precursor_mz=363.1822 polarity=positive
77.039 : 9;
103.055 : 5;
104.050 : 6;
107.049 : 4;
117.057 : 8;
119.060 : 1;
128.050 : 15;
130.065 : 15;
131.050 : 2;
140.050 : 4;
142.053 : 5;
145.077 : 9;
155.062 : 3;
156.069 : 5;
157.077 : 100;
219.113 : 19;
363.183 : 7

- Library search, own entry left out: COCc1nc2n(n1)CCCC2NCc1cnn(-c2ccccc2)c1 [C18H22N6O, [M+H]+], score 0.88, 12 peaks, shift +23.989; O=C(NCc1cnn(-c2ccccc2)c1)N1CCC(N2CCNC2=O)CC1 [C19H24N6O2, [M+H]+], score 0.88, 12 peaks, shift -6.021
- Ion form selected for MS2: [M+H]+
- MONOISOTOPIC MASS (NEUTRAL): 362.1743
- Possible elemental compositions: C21H22N4O2 (+1.8 ppm), C10H24F2N6O6 (+6.6 ppm), C18H23F5N2 (-8.9 ppm); 67 CHNOPSFCl formulas within 10 ppm
- Identify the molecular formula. C21H22N4O2
- Main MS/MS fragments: 219.113 C12H15N2O2+, 157.077 C10H9N2+, 145.077 C9H9N2+, 130.065 C9H8N+, 128.050 C9H6N+
- Tentative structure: c1cccc(-n2cc(CN(C)C(=O)NCC3Cc4ccccc4O3)cn2)c1
- MS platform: Bruker timsTOF Pro 2
- Energy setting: 20/40/60 eV combined
- Collision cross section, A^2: 186.4
